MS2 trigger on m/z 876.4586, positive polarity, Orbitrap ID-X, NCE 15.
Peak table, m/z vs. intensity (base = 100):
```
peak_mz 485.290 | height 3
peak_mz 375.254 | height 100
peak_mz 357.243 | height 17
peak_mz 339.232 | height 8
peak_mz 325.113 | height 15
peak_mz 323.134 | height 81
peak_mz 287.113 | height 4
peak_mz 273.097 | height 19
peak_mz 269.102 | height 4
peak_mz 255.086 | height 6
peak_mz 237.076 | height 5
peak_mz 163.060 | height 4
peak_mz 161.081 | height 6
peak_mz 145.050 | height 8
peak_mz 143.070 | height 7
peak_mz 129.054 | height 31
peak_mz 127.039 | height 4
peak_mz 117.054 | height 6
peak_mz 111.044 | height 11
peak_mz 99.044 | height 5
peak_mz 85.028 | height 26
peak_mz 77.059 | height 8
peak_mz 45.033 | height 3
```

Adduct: [M+NH4]+
Neutral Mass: 858.4249
Fragments: 375.254 C23H35O4+, 323.134 C13H23O9+, 129.054 C6H9O3+
Formula: C42H66O18
Rdbe: 10
Class: Steroid lactones
Groups: lactone; alcohol; methoxy; glycoside; steroid-type tetracycle
Smiles: COC1C(O)C(OC2CCC3(C)C(CCC4C3CCC3(C)C(C5=CC(=O)OC5)CCC43O)C2)OC(C)C1OC1OC(COC2OC(CO)C(O)C(O)C2O)C(O)C(O)C1O
Name: Thevetin B
